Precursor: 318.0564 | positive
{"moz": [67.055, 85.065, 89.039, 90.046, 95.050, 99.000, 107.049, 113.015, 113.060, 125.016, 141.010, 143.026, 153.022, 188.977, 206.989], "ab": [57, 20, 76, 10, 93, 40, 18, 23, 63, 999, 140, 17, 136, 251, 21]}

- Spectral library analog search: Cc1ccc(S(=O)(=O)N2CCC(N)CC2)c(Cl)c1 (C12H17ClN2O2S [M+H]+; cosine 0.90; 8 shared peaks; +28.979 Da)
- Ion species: [M+H]+
- Possible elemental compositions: C13H16ClNO4S (+0.8 ppm), C9H6F3N7O3 (+2.2 ppm), C16H9F2NO4 (-2.7 ppm), C8H16FN3O5S2 (-7.6 ppm); 72 CHNOPSFCl formulas within 10 ppm
- Candidate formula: C13H16ClNO4S
- Annotate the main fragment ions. 188.977 C7H6ClO2S+; 125.016 C7H6Cl+; 113.060 C6H9O2+; 95.050 C6H7O+; 89.039 C7H5+
- What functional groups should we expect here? carboxylic acid; sulfonamide; benzene ring; aryl chloride
- Output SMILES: C=C(C)CC(NS(=O)(=O)c1ccc(C)cc1Cl)C(=O)O
- Name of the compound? 2-(2-chloro-4-methylbenzenesulfonamido)-4-methylpent-4-enoic acid
- Instrument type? Bruker timsTOF Pro 2
- CE: 40 eV
- CCS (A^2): 165.7
